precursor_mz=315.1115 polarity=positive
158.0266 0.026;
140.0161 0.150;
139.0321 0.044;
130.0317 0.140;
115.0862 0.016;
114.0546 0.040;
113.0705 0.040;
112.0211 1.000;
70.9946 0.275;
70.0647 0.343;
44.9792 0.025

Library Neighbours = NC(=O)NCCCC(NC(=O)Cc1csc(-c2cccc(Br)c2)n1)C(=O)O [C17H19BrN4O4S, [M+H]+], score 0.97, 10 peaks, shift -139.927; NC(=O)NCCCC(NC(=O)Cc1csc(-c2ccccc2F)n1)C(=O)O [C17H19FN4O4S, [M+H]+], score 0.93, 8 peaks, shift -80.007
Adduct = [M+H]+
Formula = C12H18N4O4S
Fragments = 140.0161 C6H6NOS+, 112.0211 C5H6NS+, 70.0647 C4H8N+
Smiles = Cc1nc(CC(=O)NC(CCCNC(N)=O)C(=O)O)cs1
Instrument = Orbitrap ID-X
Collision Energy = NCE 60
